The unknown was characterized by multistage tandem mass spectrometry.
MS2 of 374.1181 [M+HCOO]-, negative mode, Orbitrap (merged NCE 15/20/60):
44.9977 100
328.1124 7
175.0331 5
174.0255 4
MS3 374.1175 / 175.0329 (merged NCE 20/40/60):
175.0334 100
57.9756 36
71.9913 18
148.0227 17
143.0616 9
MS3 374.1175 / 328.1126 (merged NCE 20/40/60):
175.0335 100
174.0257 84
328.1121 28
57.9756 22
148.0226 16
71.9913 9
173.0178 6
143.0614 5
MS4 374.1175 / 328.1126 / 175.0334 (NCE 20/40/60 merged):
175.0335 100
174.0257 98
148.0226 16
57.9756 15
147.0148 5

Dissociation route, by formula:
C18H20N3O4S-, minus CH2O2 gives C17H18N3O2S-
FORMULA: C17H19N3O2S
SMILES: COCCNC(=O)CCc1csc2nc(-c3ccccc3)cn12
